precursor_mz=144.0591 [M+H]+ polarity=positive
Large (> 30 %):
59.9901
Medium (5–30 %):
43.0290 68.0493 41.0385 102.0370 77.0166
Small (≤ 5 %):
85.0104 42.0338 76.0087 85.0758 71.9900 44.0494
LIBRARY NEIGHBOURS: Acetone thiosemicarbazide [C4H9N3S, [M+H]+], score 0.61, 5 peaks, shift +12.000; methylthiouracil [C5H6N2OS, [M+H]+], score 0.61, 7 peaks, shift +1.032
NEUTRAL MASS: 143.0517
FORMULA: C5H9N3S
CLASS: Isothioureas
SMILES: N#CCCCSC(=N)N
NAME: Kevetrin
INSTRUMENT: Orbitrap ID-X
COLLISION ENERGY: 60% (normalized)
